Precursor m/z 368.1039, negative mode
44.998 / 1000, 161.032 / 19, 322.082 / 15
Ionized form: [M+HCOO]-. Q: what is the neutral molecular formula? C13H17N5O3S. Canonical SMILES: Cn1nnnc1-c1cccc(S(=O)(=O)N2CCC(CO)C2)c1. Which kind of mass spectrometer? Orbitrap ID-X. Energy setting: NCE 20%.
